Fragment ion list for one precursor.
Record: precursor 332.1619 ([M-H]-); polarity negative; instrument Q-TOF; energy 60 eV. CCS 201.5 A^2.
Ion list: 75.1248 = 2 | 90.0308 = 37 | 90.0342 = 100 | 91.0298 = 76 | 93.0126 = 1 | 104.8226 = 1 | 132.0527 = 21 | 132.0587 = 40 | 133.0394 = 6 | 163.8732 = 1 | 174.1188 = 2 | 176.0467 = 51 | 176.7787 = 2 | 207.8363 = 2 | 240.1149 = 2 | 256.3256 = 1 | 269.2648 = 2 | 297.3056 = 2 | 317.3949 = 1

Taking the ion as [M-H]-, the neutral mass is 332.1619 + 1.0073 = 333.1692 Da.
Filtering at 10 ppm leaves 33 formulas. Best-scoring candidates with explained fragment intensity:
C17H23N3O4 +1.0 ppm, 95%
C10H23N9O2S -1.1 ppm, 81%
C11H24N7O3P +4.1 ppm, 81%
C10H20FN9O3 +5.6 ppm, 81%
C13H19N9O2 +9.0 ppm, 95%
Equal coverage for C17H23N3O4 and C13H19N9O2 in the MS/MS; the formula we report is C17H23N3O4 (+1.0 ppm, RDBE 8).
Assigned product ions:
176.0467 C8H6N3O2-, loss of C9H16O2
133.0394 C7H5N2O-, loss of C10H17NO3
132.0587 C7H6N3-, loss of C10H16O4
90.0342 C6H4N-, loss of C11H18N2O4
Rough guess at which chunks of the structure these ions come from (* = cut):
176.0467 *Nc1cccc(-c2noc(=O)[nH]2)c1
90.0342 *Nc1cccc(*)c1
In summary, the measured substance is CCCC(O)(CCC)CC(=O)Nc1cccc(-c2noc(=O)[nH]2)c1, of composition C17H23N3O4.
